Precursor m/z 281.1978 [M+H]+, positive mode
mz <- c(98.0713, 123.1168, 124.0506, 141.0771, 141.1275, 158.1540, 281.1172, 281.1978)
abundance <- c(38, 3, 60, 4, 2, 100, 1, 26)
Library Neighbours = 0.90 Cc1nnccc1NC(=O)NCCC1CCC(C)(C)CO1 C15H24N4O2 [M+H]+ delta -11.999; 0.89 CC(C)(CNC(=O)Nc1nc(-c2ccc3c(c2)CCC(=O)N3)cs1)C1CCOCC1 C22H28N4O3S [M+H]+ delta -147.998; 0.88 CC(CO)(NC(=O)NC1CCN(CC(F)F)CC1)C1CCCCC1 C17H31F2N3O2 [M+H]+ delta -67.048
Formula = C14H24N4O2
Smiles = Cn1nccc1NC(=O)NC(C)(CO)C1CCCCC1
Instrument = Orbitrap ID-X
Collision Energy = NCE 15%
